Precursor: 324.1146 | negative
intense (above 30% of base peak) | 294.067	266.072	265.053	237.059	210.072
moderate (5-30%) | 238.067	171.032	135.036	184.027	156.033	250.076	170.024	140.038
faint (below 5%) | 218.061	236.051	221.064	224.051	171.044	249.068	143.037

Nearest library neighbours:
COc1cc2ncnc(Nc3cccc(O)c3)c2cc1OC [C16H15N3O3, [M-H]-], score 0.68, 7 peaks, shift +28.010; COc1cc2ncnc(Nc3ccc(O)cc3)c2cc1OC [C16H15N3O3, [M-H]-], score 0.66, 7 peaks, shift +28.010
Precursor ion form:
[M-H]-
Candidate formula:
C18H16FN3O2
Substructures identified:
methoxy; aniline nitrogen; benzene ring; pyrazole; aryl fluoride
Which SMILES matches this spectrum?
COc1cc2c(cc1OC)-c1[nH]nc(Nc3cccc(F)c3)c1C2
Instrument:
Orbitrap ID-X
Collision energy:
60% (normalized)
